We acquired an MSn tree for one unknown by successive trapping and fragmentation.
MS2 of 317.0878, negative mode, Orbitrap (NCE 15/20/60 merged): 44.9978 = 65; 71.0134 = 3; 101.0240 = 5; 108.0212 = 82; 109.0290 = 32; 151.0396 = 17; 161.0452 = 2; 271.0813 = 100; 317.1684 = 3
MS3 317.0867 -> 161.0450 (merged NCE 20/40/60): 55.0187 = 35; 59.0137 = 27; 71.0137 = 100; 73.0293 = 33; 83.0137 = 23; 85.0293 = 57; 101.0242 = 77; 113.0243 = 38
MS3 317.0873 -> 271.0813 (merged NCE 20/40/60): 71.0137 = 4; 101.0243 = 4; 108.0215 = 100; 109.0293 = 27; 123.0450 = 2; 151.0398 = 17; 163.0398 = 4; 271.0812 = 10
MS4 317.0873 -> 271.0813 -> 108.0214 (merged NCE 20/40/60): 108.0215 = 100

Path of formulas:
C13H17O9- -(C7H8O4)-> C6H9O5-
C13H17O9- -(CH2O2)-> C12H15O7- -(C6H11O5)-> C6H4O2-
Precursor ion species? [M+HCOO]-. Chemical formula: C12H16O7. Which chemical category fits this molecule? Carbohydrates and carbohydrate conjugates. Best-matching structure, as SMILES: OCC1OC(Oc2ccc(O)cc2)C(O)C(O)C1O.
